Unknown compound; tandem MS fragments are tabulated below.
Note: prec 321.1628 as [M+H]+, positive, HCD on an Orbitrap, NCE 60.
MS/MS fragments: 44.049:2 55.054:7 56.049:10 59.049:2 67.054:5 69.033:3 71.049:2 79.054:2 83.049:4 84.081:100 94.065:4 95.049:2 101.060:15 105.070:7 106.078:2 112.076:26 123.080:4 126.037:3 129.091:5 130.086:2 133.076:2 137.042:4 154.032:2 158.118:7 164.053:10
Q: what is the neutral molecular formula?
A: C17H24N2O2S
Q: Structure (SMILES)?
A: C(C)OC(=O)C1CCCN(C(=S)Nc2cc(C)cc(C)c2)C1
